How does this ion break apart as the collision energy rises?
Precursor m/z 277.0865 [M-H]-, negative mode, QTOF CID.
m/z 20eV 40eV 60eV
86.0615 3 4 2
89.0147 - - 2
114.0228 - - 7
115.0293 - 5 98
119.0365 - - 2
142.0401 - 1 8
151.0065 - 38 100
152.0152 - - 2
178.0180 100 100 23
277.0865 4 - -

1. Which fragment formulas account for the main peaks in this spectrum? 178.0180 C8H5ClN3-
2. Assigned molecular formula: C13H15ClN4O
3. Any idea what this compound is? 3-[(6-chloroquinoxalin-2-yl)amino]-N,N-dimethylpropanamide
4. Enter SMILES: c1(NCCC(=O)N(C)C)cnc2cc(Cl)ccc2n1
